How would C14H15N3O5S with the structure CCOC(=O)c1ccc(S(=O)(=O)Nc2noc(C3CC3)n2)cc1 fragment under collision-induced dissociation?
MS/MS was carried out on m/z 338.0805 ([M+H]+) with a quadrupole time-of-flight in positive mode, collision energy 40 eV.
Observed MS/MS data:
mid-size peaks [5–30 %]: 69.034, 75.024 [C6H3+], 149.060 [C9H9O2+], 168.996 [C7H5O3S+], 177.067, 197.027 [C9H9O3S+]
big peaks [> 30 %]: 103.018 [C7H3O+], 121.029 [C7H5O2+]
CCS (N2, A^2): 182.8
